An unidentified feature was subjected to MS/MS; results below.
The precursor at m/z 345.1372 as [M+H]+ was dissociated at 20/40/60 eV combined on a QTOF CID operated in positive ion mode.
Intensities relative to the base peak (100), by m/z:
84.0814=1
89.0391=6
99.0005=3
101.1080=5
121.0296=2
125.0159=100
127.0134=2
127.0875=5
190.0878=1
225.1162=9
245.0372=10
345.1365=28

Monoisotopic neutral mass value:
344.1292
Identify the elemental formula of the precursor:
C19H22ClN2O2+
What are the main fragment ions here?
245.0372 C14H10ClO2+; 127.0875 C6H11N2O+; 125.0159 C7H6Cl+; 101.1080 C5H13N2+; 89.0391 C7H5+
State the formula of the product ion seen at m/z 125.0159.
C7H6Cl+
Name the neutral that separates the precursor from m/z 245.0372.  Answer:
C5H12N2
Are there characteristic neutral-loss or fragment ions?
125.0159 = chlorobenzyl
Assigned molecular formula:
C19H21ClN2O2
Index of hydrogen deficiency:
10
Groups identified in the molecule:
amide; primary amine; benzene ring; pyrrolidine; aryl chloride
Output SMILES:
NCC1CCN(C(=O)c2ccccc2OCc2ccccc2Cl)C1
